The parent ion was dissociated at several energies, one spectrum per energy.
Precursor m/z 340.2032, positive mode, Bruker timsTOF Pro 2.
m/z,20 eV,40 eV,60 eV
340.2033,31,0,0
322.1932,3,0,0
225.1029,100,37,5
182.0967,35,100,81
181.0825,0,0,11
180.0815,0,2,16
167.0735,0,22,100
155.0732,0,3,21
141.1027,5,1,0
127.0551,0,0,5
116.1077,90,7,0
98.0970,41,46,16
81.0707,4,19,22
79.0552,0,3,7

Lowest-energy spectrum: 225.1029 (C14H13N2O+) on top. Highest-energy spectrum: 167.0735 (C12H9N+) on top.
Adduct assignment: [M+H]+. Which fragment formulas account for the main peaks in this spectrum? 225.1029 C14H13N2O+, 182.0967 C13H12N+, 180.0815 C13H10N+, 167.0735 C12H9N+, 155.0732 C11H9N+, 116.1077 C6H14NO+, 98.0970 C6H12N+, 81.0707 C6H9+. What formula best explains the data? C20H25N3O2. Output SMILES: c1(-c2cccnc2)ccc(C(C)NC(=O)NC2CCCCC2O)cc1.
